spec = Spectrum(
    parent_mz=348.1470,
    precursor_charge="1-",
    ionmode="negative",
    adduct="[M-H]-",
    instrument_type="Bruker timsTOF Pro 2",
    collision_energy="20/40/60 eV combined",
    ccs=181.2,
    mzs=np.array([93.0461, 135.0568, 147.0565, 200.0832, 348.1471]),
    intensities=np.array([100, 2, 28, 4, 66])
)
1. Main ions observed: 200.0832 C11H10N3O-, 147.0565 C8H7N2O-, 93.0461 C5H5N2-
2. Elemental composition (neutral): C19H19N5O2
3. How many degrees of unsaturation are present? 13
4. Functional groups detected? amide; benzene ring; pyridine; pyrazole
5. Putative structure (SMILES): Cn1ncc(C(=O)NCCC(=O)Nc2ccncc2)c1-c1ccccc1
